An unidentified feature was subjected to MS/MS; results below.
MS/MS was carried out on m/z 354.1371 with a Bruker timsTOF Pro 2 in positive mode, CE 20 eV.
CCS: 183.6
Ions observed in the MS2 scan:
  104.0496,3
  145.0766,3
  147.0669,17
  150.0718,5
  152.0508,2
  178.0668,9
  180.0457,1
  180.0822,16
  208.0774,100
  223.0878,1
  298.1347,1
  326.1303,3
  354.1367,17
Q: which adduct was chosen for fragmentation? [M+H]+. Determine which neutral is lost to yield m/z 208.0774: C7H6N4. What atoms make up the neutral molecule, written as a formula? C18H16FN5O2. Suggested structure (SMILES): c1(-c2nnn(C(C)C(=O)N3CCOc4cc(F)ccc43)n2)ccccc1.
